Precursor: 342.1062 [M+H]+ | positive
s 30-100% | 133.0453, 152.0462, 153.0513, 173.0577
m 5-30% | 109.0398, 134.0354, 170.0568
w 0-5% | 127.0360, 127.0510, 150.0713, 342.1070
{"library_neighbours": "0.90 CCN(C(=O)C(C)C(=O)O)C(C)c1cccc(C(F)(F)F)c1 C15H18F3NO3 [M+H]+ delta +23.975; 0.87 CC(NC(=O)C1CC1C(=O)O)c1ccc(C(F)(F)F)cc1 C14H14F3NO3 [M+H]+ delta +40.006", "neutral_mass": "341.0987", "candidate_formulas": "C15H14F3N3O3 (+0.6 ppm), C11H21FN3O4PS (+4.3 ppm), C13H11F4N7 (-6.7 ppm), C14H22Cl2FNO3 (+8.3 ppm); 81 CHNOPSFCl formulas within 10 ppm", "formula": "C15H14F3N3O3", "groups": "carboxylic acid, amide, benzene ring, pyrazole, trifluoromethyl", "smiles": "CC(NC(=O)c1c(C(=O)O)cnn1C)c1ccccc1C(F)(F)F", "instrument": "Bruker timsTOF Pro 2", "collision_energy": "stepped 20/40/60 eV", "ccs": "169.0"}
